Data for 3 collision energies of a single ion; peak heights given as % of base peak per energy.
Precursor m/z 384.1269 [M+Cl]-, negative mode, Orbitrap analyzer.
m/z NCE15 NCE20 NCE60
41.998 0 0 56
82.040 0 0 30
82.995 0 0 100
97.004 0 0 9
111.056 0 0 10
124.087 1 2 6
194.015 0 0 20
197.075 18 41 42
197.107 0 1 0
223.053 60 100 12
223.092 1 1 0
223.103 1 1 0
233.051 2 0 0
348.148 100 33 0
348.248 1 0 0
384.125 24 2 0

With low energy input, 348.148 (C16H22N5O2S-) is the prominent product ion; with high energy input, 82.995 (C4H3S-) is.
FRAGMENTS: 348.148 C16H22N5O2S-; 197.075 C9H13N2OS-; 111.056 C5H7N2O-; 82.995 C4H3S-; 82.040 C3H4N3-; 41.998 CNO-
FORMULA: C16H23N5O2S
SMILES: CCCn1nccc1NC(=O)NC(CC)C(=O)NCc1cccs1
